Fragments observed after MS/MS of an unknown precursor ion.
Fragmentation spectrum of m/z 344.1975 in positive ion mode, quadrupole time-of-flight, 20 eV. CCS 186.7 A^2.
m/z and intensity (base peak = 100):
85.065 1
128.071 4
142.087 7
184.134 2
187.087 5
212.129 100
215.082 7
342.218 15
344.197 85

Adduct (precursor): [M+H]+. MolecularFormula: C19H25N3O3. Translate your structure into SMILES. o1nc(-c2ccc(C)cc2)nc1CCC(=O)N(CC)CC1CCOC1.
